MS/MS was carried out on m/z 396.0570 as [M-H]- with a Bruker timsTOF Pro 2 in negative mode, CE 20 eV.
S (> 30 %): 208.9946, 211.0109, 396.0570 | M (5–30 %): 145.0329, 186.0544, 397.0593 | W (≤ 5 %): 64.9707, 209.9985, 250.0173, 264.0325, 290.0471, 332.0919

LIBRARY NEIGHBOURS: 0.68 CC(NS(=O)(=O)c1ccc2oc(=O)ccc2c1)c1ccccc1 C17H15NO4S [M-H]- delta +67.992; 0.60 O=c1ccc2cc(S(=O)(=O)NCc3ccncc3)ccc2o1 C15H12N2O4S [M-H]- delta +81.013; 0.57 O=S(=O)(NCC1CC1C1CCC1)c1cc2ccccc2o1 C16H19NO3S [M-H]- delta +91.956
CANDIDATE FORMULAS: C13H21ClF4NO2PS (-3.1 ppm), C15H18F3NO4S2 (+3.4 ppm), C10H11ClF3N9O3 (+4.4 ppm), C15H22Cl2FN3S2 (+6.7 ppm), C14H16N5O5PS (+8.3 ppm); 198 CHNOPSFCl formulas within 10 ppm
FORMULA: C15H18F3NO4S2
PRECURSOR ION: C15H17F3NO4S2-
FRAGMENTS: 211.0109 C6H11O4S2-; 208.9946 C6H9O4S2-; 186.0544 C9H7F3N-
SMILES: O=S1(=O)CCCC(CS(=O)(=O)N2CCc3c2cccc3C(F)(F)F)C1
NAME: 3-({[4-(trifluoromethyl)-2,3-dihydro-1H-indol-1-yl]sulfonyl}methyl)-1lambda6-thiane-1,1-dione
